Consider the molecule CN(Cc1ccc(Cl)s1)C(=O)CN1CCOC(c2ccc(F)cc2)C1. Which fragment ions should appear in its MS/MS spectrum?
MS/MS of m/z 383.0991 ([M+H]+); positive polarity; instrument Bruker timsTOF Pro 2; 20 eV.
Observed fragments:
strong (>30%): 130.9726 194.0983 [C11H13FNO+] 383.0997 [C18H21ClFN2O2S+]
medium (5-30%): 245.0519 251.1189 [C13H16FN2O2+] 252.1271 [C13H17FN2O2+]
CCS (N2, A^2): 191.8
